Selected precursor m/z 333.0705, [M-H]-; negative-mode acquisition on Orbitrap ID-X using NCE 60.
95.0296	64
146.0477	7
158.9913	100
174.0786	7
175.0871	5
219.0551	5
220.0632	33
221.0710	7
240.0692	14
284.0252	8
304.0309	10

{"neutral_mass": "334.0787", "formula": "C16H15FN2O3S", "precursor_ion": "C16H14FN2O3S-", "fragments": "304.0309 C14H9FN2O3S-; 284.0252 C14H8N2O3S-; 174.0786 C10H10N2O-; 146.0477 C8H6N2O-; 95.0296 C6H4F-", "groups": "lactam, aniline nitrogen, sulfonamide, benzene ring, aryl fluoride", "smiles": "CCN1C(=O)Cc2cc(NS(=O)(=O)c3ccccc3F)ccc21"}
